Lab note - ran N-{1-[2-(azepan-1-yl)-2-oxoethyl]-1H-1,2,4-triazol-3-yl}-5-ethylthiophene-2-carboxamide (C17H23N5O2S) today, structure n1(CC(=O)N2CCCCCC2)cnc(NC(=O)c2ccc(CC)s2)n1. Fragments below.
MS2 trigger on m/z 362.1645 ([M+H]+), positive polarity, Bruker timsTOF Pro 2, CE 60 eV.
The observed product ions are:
77.0386 <0.05> 78.0470 <0.02> 81.0705 <0.03>[C6H9+] 85.0108 <0.15>[C4H5S+] 94.9949 <0.02>[C5H3S+] 96.0032 <0.12>[C5H4S+] 98.0967 <0.57>[C6H12N+] 111.0266 <0.07>[C6H7S+] 112.1124 <0.15>[C7H14N+] 113.0423 <0.05>[C6H9S+] 122.0063 <0.06>[C6H4NS+] 123.9982 <0.19> 138.0370 <0.04>[C7H8NS+] 139.0218 <1.00>[C7H7OS+] 165.0485 <0.05> 205.0554 <0.03>[C9H9N4S+] 217.0542 <0.04>[C10H9N4S+] 245.0498 <0.04>[C11H9N4OS+] 344.1548 <0.06>[C17H22N5OS+]
CCS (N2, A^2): 195.1
